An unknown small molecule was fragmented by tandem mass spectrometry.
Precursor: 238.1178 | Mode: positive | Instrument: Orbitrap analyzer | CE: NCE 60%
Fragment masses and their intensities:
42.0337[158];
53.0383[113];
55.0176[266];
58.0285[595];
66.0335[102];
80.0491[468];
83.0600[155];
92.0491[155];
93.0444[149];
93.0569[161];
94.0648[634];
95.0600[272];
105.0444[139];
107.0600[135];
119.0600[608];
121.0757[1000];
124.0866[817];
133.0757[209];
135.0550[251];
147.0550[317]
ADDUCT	[M+H]+
FORMULA	C11H15N3O3
SMILES	C1CC(C(=O)O)C(c2cnn(C)c2)N(C)C1=O
